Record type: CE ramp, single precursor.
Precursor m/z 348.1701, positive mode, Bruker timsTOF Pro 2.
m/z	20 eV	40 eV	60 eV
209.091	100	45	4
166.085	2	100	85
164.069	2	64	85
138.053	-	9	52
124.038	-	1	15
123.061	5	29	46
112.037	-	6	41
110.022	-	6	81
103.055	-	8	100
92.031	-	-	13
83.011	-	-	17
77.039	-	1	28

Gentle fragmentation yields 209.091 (C8H12F3N2O+) as the main ion, while stronger fragmentation makes 103.055 (C8H7+) the main ion.
ADDUCT: [M+H]+
FRAGMENTS: 209.091 C8H12F3N2O+, 166.085 C7H11F3N+, 164.069 C7H9F3N+, 138.053 C5H7F3N+, 124.038 C4H5F3N+, 123.061 C8H8F+, 112.037 C3H5F3N+, 110.022 C3H3F3N+
FORMULA: C16H21F4N3O
SMILES: CC(NC(=O)NCC1CCN(CC(F)(F)F)C1)c1cccc(F)c1
